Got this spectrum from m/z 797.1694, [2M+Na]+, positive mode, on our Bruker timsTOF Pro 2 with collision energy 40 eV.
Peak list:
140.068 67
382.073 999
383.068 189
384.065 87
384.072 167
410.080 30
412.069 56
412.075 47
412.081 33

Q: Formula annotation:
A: C18H15ClFN5O2
Q: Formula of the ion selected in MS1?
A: C36H30Cl2F2N10NaO4+
Q: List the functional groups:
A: amide, methoxy, benzene ring, aryl fluoride, aryl chloride
Q: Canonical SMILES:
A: c1c(OC)c(C(=O)NC2CC2c2cccc(F)c2)cc(Cl)c1-n1cnnn1
Q: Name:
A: 5-chloro-N-[2-(3-fluorophenyl)cyclopropyl]-2-methoxy-4-(1H-1,2,3,4-tetrazol-1-yl)benzamide
